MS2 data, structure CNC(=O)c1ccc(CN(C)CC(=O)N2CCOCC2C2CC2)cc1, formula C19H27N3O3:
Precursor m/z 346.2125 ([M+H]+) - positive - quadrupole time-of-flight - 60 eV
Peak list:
Mass: 90.0465 91.0542 105.0698 107.0493 118.0416 120.0812 148.0761
Intensity: 50 29 23 55 55 999 146
assignment: [C7H6+] [C7H7+] [C8H9+] [C7H7O+] - [C8H10N+] [C9H10NO+]
